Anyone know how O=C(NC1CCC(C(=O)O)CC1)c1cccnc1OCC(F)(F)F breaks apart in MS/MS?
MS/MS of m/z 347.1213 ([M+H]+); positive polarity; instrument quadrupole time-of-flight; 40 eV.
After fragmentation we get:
204.0277(1.00), 81.0705(0.14), 221.0544(0.10), 176.0333(0.06), 79.0556(0.03), 96.0250(0.02)
Ion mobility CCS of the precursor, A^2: 177.9
